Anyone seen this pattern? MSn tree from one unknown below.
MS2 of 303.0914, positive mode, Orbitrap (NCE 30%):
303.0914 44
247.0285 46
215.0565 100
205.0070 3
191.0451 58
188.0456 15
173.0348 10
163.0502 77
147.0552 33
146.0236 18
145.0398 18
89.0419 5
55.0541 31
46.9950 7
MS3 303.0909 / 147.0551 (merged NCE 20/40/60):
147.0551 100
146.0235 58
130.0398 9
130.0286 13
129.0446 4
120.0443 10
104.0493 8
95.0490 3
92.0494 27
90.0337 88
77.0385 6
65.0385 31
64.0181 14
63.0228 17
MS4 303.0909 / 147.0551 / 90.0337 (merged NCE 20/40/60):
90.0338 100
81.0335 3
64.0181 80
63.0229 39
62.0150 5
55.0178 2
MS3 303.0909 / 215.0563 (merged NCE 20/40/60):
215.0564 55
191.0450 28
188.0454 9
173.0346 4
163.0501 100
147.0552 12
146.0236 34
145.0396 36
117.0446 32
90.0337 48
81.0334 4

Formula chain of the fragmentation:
C14H15N4O2S+, minus C4H8S gives C10H7N4O2+
ADDUCT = [M+H]+
FORMULA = C14H14N4O2S
SMILES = CCCCSc1nc(=O)c2nc3ccccc3c(=O)n2[nH]1
